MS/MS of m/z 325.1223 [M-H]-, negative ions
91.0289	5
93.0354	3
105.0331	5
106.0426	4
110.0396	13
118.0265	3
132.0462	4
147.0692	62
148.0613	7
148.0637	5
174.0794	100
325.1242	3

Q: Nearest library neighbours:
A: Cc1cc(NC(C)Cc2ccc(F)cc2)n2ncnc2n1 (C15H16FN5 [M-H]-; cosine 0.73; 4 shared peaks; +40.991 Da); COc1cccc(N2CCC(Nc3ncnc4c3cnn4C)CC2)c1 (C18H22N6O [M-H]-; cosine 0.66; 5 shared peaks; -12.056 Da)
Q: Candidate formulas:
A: C16H15FN6O (+1.3 ppm), C12H20F2N2O6 (+1.9 ppm), C18H18N2O4 (+9.0 ppm); 55 CHNOPSFCl formulas within 10 ppm
Q: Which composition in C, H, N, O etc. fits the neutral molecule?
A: C16H15FN6O
Q: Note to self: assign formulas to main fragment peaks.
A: 148.0613 C6H6N5-; 118.0265 C5H2N4-; 110.0396 C6H5FN-
Q: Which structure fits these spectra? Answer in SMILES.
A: Cn1ncc2c(NC3CCN(c4ccccc4F)C3=O)ncnc21
Q: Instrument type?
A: Bruker timsTOF Pro 2
Q: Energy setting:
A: 40 eV
Q: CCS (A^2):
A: 179.7
